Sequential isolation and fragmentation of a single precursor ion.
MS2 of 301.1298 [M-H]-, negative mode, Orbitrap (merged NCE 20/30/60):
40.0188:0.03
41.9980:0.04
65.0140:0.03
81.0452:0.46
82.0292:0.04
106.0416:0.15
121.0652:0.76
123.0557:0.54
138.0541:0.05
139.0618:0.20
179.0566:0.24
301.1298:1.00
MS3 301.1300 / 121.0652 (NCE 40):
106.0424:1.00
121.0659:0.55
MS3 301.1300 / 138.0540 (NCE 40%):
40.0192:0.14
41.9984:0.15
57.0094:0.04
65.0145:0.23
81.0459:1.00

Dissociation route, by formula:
C15H17N4O3-, minus C7H8N4O2 gives C8H9O-
C15H17N4O3-, minus C10H11O2 gives C5H6N4O-
Best-fit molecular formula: C15H18N4O3. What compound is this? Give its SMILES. CCc1ccc(OCC(=O)NNC(=O)c2cc(C)[nH]n2)cc1.
